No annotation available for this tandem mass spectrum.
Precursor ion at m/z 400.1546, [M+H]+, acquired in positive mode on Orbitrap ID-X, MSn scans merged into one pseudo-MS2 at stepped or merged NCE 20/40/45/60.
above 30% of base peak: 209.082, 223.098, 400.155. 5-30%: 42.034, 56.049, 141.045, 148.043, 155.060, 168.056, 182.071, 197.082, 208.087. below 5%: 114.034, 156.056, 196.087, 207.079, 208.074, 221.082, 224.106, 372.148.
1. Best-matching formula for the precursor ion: C18H22N7O2S+
2. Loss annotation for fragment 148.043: C13H12N6
3. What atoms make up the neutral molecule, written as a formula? C18H21N7O2S
4. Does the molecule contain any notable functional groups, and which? sulfonamide, benzene ring, pyrimidine
5. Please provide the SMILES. n1nn(-c2ccccc2)c2ncnc(N3CC(CN(C)S(=O)(=O)C4CC4)C3)c12
